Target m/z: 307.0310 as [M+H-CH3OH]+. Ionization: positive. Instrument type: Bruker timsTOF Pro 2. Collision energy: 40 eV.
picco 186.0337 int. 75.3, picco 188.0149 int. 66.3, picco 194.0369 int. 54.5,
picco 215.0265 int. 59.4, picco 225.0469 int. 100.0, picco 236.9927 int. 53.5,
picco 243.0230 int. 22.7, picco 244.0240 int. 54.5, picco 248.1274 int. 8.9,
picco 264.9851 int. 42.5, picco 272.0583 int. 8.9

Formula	C15H15ClN2O3S
Fragments	264.9851 C11H6ClN2O2S+; 225.0469 C13H9N2S+; 194.0369 C10H9ClNO+
Groups	amide; methoxy; benzene ring; thiazole; aryl chloride
Smiles	COCc1ncsc1C(=O)N1CC(C)Oc2c(Cl)cccc21
